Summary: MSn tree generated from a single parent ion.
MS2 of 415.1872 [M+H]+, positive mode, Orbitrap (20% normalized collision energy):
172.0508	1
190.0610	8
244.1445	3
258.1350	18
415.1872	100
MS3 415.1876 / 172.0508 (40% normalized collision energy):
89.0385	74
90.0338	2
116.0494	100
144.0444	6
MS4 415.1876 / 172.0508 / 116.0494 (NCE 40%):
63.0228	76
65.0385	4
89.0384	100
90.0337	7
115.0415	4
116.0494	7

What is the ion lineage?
C23H23N6O2+, minus C14H17N3O gives C9H6N3O+, minus CN2O gives C8H6N+
Molecular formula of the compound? C23H22N6O2
Structure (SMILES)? O=C(Cc1c[nH]c2ccccc12)N1CCN(C(=O)c2cc(-c3ccncc3)n[nH]2)CC1
Name: 2-(1H-INDOL-3-YL)-1-{4-[5-(PYRIDIN-4-YL)-1H-PYRAZOLE-3-CARBONYL]PIPERAZIN-1-YL}ETHAN-1-ONE
